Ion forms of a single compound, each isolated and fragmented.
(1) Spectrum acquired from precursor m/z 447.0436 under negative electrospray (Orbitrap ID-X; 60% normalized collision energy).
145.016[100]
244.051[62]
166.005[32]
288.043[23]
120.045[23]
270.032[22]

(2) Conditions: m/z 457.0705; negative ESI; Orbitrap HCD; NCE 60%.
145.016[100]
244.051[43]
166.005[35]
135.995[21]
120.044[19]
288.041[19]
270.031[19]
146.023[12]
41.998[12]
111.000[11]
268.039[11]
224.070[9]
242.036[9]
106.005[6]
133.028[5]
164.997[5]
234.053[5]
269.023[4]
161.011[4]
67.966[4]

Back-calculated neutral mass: 412.0742 from 447.0436 as [M+Cl]-, 412.0723 from 457.0705 as [M+HCOO]-.
1. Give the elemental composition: C22H18Cl2N2O2
2. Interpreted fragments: from the [M+Cl]- precursor, 270.032 C15H9ClNO2-, 120.045 C7H6NO-
3. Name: N~1~,N~2~-bis(4-chlorobenzyl)phthalamide
4. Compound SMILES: c1cc(Cl)ccc1CNC(=O)c1ccccc1C(=O)NCc1ccc(Cl)cc1
